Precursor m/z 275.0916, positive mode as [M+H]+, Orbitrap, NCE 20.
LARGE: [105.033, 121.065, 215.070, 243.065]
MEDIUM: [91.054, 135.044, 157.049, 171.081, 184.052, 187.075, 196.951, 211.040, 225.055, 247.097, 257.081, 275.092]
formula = C15H14O5
neutral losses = CH4O (methanol) to 243.065
class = Dihydrofurans / Furanones
smiles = C1(OC)=CC(=O)OC1=C(OC)C1OC1c1ccccc1
